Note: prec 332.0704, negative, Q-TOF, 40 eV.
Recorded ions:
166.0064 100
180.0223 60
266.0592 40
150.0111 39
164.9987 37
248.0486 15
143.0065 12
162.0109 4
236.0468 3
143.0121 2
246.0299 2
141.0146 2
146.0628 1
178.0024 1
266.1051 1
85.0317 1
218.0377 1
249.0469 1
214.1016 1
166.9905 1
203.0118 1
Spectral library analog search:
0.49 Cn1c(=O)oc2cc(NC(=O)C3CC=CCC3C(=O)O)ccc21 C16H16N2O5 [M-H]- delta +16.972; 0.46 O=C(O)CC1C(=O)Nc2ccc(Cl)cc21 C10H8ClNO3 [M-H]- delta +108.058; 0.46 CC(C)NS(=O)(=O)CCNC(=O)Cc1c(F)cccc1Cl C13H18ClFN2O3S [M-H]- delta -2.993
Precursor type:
[M+HCOO]-
Monoisotopic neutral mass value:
287.0724
What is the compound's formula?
C13H15ClFNO3
Note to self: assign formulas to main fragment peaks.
266.0592 C13H13ClNO3-, 180.0223 C9H7ClNO-, 166.0064 C8H5ClNO-
Precursor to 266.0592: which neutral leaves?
CH3FO2
Structure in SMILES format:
O=C(Cc1c(F)cccc1Cl)NCC1(O)CCOC1
